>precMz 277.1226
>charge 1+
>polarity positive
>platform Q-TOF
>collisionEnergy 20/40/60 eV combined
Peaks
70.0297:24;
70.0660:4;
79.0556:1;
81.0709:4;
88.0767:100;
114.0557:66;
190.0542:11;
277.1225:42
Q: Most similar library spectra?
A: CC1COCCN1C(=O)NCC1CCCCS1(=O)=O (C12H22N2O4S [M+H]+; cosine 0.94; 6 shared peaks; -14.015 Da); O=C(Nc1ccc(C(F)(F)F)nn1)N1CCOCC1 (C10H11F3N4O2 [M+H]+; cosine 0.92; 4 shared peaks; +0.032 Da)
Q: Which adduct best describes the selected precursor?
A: [M+H]+
Q: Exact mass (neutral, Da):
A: 276.1144
Q: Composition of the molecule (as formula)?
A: C11H20N2O4S
Q: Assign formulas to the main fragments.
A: 114.0557 C5H8NO2+, 88.0767 C4H10NO+, 70.0297 C3H4NO+
Q: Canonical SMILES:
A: O=C(NCC1CCCCS1(=O)=O)N1CCOCC1
Q: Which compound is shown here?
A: N-[(1,1-dioxo-1lambda6-thian-2-yl)methyl]morpholine-4-carboxamide
